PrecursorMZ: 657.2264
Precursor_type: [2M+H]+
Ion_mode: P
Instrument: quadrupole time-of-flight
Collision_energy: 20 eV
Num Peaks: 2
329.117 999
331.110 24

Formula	C14H20N2O5S
